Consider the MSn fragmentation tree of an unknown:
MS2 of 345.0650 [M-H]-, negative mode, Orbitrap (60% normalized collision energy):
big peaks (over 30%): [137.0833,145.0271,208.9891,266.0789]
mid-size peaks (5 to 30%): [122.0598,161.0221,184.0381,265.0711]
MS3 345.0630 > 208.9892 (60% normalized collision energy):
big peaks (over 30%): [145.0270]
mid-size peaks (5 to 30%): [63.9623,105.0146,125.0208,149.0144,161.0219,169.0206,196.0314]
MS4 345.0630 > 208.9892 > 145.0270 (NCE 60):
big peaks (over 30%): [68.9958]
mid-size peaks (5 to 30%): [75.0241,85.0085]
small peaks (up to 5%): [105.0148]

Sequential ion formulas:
C13H12F3N4O2S- -(C6H8N4)-> C7H4F3O2S- -(O2S)-> C7H4F3-
{"formula": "C13H13F3N4O2S", "smiles": "CN(C)c1ncc(NS(=O)(=O)c2cccc(C(F)(F)F)c2)cn1"}
